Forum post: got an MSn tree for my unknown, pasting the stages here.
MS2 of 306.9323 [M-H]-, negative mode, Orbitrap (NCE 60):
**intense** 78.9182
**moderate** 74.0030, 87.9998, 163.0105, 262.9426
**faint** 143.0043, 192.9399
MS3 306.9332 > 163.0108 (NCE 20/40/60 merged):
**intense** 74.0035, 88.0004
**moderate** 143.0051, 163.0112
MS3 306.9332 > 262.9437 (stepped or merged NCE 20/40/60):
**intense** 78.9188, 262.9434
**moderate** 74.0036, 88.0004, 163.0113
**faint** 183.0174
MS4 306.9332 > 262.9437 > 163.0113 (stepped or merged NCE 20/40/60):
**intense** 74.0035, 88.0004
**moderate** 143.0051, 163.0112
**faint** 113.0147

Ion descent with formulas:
C9H3BrF3N2O2- -(CH2BrFO2)-> C8HF2N2-
C9H3BrF3N2O2- -(CO2)-> C8H3BrF3N2- -(BrFH2)-> C8HF2N2-
FORMULA	C9H4BrF3N2O2
SMILES	O=C(O)c1cn2cc(Br)cc(C(F)(F)F)c2n1
